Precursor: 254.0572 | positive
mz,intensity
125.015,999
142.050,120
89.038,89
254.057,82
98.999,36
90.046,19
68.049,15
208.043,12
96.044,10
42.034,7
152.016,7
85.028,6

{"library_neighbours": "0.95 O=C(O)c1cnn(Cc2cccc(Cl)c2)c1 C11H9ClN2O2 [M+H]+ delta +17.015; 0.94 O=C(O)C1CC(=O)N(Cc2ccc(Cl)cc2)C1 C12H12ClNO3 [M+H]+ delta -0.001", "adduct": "[M+H]+", "formula": "C12H12ClNO3", "fragments": "142.050 C6H8NO3+; 125.015 C7H6Cl+; 89.038 C7H5+", "groups": "carboxylic acid; lactam; benzene ring; aryl chloride", "smiles": "O=C(O)C1CC(=O)N(Cc2ccccc2Cl)C1", "instrument": "Orbitrap ID-X", "collision_energy": "stepped or merged NCE 20/30/60"}
